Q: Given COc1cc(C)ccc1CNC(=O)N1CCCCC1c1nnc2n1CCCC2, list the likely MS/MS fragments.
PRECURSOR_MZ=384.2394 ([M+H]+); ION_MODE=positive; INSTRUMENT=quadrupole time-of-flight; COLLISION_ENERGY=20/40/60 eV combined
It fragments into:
{mz = 84.081; rel = 22; ann = C5H10N+ | mz = 105.071; rel = 3; ann = C8H9+ | mz = 124.088; rel = 100; ann = C6H10N3+ | mz = 135.082; rel = 5; ann = C9H11O+ | mz = 207.161; rel = 38; ann = C11H19N4+ | mz = 233.141; rel = 4; ann = C12H17N4O+ | mz = 384.240; rel = 40; ann = C21H30N5O2+}
